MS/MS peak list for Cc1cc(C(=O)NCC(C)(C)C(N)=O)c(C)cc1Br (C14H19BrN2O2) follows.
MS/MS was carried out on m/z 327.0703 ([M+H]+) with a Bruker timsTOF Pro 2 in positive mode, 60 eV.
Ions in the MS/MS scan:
MZ:212.975, intensity:11
MZ:210.977, intensity:6, ion:C9H8BrO+
MZ:182.980, intensity:35, ion:C8H8Br+
MZ:104.062, intensity:100, ion:C8H8+
MZ:103.054, intensity:56, ion:C8H7+
MZ:102.046, intensity:2, ion:C8H6+
MZ:78.046, intensity:45
MZ:77.039, intensity:16, ion:C6H5+
CCS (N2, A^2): 169.9
